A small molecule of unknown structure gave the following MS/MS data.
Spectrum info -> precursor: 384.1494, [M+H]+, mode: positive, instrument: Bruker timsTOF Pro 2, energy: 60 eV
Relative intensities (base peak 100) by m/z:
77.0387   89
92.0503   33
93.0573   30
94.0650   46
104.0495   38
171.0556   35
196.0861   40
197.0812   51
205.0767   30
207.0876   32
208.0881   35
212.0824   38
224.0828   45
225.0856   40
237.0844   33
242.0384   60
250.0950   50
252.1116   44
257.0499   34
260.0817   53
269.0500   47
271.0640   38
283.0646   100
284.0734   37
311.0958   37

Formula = C19H21N5O2S
Smiles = CNC(=O)CSc1nc2nn(-c3ccccc3)c(=O)c-2c2n1CCCCC2
